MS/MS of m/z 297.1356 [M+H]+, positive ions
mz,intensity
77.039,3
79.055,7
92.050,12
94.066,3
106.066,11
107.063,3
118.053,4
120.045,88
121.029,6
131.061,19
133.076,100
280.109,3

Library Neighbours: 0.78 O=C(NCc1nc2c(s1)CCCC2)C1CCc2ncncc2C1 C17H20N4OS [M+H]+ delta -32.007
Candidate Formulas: C16H16N4O2 (+3.4 ppm), C8H21ClN8S (-5.1 ppm), C14H26Cl2O2 (-9.0 ppm); 29 CHNOPSFCl formulas within 10 ppm
Formula: C16H16N4O2
Fragments: 133.076 C8H9N2+, 131.061 C8H7N2+, 120.045 C7H6NO+
Smiles: NC(=O)c1ccc(NC(=O)C2CCc3ncncc3C2)cc1
Name: N-(4-carbamoylphenyl)-5,6,7,8-tetrahydroquinazoline-6-carboxamide
Instrument: Bruker timsTOF Pro 2
Collision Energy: 40 eV
Ccs: 175.7
